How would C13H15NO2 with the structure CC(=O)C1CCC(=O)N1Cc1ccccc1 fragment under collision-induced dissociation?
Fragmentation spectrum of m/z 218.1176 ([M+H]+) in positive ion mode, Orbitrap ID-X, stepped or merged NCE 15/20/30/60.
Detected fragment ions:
INTERMEDIATE (5-30%) | 65.0384; 140.0706; 218.1179
DOMINANT (above 30% of base peak) | 91.0540
